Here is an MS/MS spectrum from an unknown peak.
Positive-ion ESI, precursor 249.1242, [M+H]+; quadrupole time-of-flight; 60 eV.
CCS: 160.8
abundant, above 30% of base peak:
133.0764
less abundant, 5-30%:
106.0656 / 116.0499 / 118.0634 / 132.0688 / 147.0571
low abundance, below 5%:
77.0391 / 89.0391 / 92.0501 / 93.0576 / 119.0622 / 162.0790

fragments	147.0571 C8H7N2O+; 133.0764 C8H9N2+; 132.0688 C8H8N2+; 119.0622 C7H7N2+; 116.0499 C8H6N+; 106.0656 C7H8N+; 89.0391 C7H5+
formula	C13H16N2O3
rdbe	7
groups	ester, lactam, methoxy, aniline nitrogen, benzene ring
smiles	COC(=O)C(C)Nc1ccc2c(c1)CC(=O)N2C
